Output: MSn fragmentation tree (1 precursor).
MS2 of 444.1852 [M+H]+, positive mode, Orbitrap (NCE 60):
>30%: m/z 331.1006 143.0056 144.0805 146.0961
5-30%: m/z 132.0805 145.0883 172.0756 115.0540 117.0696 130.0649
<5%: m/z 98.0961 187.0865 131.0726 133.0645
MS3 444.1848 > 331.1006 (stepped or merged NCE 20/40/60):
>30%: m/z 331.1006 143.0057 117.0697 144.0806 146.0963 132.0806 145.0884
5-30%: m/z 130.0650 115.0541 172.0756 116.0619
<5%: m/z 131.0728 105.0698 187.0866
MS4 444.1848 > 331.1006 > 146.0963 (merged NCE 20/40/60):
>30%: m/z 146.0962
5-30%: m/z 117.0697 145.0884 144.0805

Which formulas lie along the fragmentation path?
C24H28ClFN3O2+ -(C6H11NO)-> C18H17ClFN2O+ -(C8H5ClFNO)-> C10H12N+
Composition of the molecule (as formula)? C24H27ClFN3O2. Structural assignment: O=C(CN1CCc2ccccc2C1C(=O)N1CCCCC1)NCc1ccc(F)cc1Cl. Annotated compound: N-[(2-CHLORO-4-FLUOROPHENYL)METHYL]-2-[1-(PIPERIDINE-1-CARBONYL)-1,2,3,4-TETRAHYDROISOQUINOLIN-2-YL]ACETAMIDE.
